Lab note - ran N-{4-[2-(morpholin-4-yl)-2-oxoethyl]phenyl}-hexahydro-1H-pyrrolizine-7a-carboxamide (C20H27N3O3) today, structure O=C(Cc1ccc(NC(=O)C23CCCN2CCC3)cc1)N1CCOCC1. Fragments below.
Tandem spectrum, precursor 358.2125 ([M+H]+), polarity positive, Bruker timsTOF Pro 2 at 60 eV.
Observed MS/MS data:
>30%: m/z 110.0970
5-30%: m/z 108.0814
<5%: m/z 82.0660
Ion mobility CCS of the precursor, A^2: 201.9
